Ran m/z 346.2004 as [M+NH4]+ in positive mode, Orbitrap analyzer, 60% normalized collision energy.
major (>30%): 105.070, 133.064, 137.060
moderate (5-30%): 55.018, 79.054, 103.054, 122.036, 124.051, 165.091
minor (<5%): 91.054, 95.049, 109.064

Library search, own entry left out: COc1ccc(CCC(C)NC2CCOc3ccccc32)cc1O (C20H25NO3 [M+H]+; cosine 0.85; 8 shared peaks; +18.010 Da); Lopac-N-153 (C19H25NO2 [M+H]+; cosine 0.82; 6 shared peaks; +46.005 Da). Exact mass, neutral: 328.1675. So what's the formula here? C20H24O4. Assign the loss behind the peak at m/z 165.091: C10H15NO2. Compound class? Benzenoids > Phenols > Methoxyphenols. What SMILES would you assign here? C=CCc1ccc(OC(C)Cc2ccc(O)c(OC)c2)c(OC)c1.
